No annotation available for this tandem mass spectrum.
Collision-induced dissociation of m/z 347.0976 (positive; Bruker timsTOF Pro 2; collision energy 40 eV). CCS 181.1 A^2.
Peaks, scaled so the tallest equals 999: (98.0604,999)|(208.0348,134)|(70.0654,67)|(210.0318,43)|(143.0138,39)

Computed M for [M+H]+: 347.0976 - 1.0073 = 346.0903
Accurate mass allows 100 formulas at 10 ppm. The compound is C15H17ClF2N2O3 (+2.2 ppm, 7 rings plus double bonds).
Peak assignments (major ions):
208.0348 C8H9ClF2NO+, loss of C7H9NO2
98.0604 C5H8NO+, loss of C10H10ClF2NO2
70.0654 C4H8N+, loss of C11H10ClF2NO3
Candidate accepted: O=C(CC1CCCC(=O)N1)Nc1ccc(Cl)cc1OCC(F)F, C15H17ClF2N2O3.
